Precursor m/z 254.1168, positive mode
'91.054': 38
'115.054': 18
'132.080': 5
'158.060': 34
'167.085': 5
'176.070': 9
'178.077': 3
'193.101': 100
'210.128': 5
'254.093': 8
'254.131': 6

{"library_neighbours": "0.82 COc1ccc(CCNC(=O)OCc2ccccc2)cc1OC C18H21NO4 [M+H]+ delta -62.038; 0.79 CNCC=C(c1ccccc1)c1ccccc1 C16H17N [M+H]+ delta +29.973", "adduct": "[M+H]+", "candidate_formulas": "C6H13F2N7O2 (-1.4 ppm), C11H15F4NO (+2.2 ppm), C16H15NO2 (-3.0 ppm), C8H17ClFN5O (-4.1 ppm), C9H20FN3S2 (+5.0 ppm); 9 CHNOPSFCl formulas within 5 ppm", "formula": "C16H15NO2", "neutral_losses": "C6H6 (benzene) to 176.070", "diagnostic_ions": "91.054 = benzyl/tropylium", "smiles": "c1cccc(C(c2ccccc2)C2COC(=O)N2)c1", "instrument": "Orbitrap ID-X", "collision_energy": "NCE 20%"}
